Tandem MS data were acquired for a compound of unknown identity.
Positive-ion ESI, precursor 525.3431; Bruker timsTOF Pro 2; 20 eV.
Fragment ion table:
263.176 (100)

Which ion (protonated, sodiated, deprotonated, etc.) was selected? [2M+H]+. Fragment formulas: 263.176 C15H23N2O2+. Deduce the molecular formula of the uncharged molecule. C15H22N2O2. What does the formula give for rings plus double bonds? 6. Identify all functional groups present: amide; lactam. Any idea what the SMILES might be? O=C1CCC(NC(=O)C2C3CCCC32)C2(CCC2)N1.
